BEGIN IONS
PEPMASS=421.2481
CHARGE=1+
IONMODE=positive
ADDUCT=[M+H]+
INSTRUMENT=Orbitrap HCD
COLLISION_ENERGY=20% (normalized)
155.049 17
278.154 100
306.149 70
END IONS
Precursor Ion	C26H33N2O3+
Formula	C26H32N2O3
Rdbe	12
Smiles	O=C(C1CC2CCCCC2N1C(=O)c1ccc2ccccc2c1)N1CCCC(O)CC1
